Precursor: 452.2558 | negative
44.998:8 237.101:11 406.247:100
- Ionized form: [M+HCOO]-
- What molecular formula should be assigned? C25H33N3O2
- Ion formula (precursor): C26H34N3O4-
- Superclass/class: Carboxylic acids and derivatives
- Any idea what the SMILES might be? CC(C)C1CCC(C(=O)NC(Cc2ccccc2)C(=O)NCc2cccnc2)CC1
- What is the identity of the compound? trans-N-[(2R)-1-oxo-3-phenyl-1-(pyridin-3-ylmethylamino)propan-2-yl]-4-propan-2-ylcyclohexane-1-carboxamide
- Which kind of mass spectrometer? Orbitrap ID-X
- Which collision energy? NCE 15%
